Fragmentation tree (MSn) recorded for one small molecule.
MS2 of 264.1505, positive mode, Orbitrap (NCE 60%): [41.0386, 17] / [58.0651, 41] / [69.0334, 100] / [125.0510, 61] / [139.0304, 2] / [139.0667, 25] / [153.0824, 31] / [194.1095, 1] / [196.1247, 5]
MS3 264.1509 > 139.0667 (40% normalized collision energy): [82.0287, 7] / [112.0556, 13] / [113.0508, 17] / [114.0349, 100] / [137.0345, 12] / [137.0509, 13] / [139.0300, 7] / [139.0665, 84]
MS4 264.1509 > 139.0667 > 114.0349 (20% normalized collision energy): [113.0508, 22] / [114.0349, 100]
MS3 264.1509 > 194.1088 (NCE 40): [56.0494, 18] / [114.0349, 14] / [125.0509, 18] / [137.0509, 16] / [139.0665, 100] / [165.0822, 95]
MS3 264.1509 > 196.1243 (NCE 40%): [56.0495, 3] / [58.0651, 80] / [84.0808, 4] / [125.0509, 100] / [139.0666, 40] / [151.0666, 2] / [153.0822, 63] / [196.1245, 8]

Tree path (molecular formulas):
C14H19FN3O+ -(C7H11NO)-> C7H8FN2+
C14H19FN3O+ -(C4H6O)-> C10H13FN3+
C14H19FN3O+ -(C4H4O)-> C10H15FN3+
adduct: [M+H]+
formula: C14H18FN3O
smiles: O=C(C1CC1)N1CCCN(c2cccc(F)n2)CC1
